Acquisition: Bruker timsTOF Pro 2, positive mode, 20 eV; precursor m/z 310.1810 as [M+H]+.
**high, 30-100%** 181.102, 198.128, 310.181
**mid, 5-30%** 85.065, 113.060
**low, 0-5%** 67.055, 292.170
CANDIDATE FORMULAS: C17H24FNO3 (-1.0 ppm), C20H23NO2 (+2.7 ppm), C10H21F2N7O2 (+4.0 ppm); 20 CHNOPSFCl formulas within 10 ppm
FORMULA: C20H23NO2
FRAGMENTS: 198.128 C14H16N+, 181.102 C14H13+, 85.065 C5H9O+
SMILES: O=C(NCCc1cccc(-c2ccccc2)c1)C1CCOCC1
